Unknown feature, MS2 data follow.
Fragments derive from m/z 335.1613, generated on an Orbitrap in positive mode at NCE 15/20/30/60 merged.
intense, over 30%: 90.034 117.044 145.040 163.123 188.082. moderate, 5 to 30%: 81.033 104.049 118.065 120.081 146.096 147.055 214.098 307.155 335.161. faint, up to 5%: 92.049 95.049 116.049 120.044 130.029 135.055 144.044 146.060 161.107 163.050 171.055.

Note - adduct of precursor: [M+H]+
Which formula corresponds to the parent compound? C18H18N6O
Proposed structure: O=C(c1ccccc1-n1cnnn1)N1CCN(c2ccccc2)CC1
